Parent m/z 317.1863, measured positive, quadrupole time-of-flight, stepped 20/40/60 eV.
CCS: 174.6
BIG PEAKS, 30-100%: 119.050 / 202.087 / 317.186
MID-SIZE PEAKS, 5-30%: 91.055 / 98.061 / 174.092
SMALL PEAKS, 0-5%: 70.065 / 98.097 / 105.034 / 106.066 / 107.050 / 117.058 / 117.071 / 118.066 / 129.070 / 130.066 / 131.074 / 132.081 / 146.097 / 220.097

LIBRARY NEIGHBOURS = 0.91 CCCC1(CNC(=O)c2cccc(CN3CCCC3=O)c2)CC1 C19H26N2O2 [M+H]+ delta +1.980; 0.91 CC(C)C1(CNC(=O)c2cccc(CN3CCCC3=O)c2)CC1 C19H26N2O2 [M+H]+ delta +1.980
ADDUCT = [M+H]+
CANDIDATE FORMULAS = C18H24N2O3 (+1.0 ppm), C16H29O4P (-4.2 ppm), C18H24F4 (-7.6 ppm); 24 CHNOPSFCl formulas within 10 ppm
FORMULA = C18H24N2O3
GROUPS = amide; lactam; benzene ring
SMILES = CC1CN(C(=O)c2cccc(CN3CCCC3=O)c2)CCCO1
